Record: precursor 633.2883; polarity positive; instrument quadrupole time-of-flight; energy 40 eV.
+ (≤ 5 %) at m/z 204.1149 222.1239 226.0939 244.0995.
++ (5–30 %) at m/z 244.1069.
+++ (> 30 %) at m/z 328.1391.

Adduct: [2M+Na]+
Formula: C14H19N5O3
Fragments: 328.1391 C14H19N5NaO3+
Name: 6-ethyl-2-{[(2R,4R)-4-hydroxy-2-(3-methyl-1,2,4-oxadiazol-5-yl)pyrrolidin-1-yl]methyl}pyrimidin-4-ol
Smiles: CCc1cc(O)nc(CN2CC(O)CC2c2nc(C)no2)n1
